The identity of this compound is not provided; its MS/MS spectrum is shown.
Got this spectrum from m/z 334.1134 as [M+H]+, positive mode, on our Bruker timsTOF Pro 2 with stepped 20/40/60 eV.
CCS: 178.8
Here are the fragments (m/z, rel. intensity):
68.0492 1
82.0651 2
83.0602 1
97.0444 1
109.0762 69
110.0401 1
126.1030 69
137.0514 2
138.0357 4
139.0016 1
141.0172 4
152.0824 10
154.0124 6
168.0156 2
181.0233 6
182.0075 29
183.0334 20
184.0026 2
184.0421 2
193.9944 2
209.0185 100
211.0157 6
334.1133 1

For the [M+H]+ case the neutral comes to 334.1134 - 1.0073 = 333.1061 Da.
Of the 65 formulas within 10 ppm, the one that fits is C15H16FN5OS (+0.5 ppm, RDBE 10).
Top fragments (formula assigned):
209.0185 C9H6FN2OS+, loss of C6H11N3
181.0233 C8H6FN2S+, loss of C7H11N3O
154.0124 C7H5FNS+, loss of C8H12N4O
152.0824 C7H10N3O+, loss of C8H7FN2S
126.1030 C6H12N3+, loss of C9H5FN2OS
109.0762 C6H9N2+, loss of C9H8FN3OS
Pieces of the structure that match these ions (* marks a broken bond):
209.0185 *C(=O)Nc1nc2cc(F)c(C)cc2s1
181.0233 *Nc1nc2cc(F)c(C)cc2s1
154.0124 *c1nc2cc(F)c(*)cc2s1
152.0824 *C(=O)NCCc1ccn(C)n1
ID: Cc1cc2sc(NC(=O)NCCc3ccn(C)n3)nc2cc1F  FORMULA: C15H16FN5OS
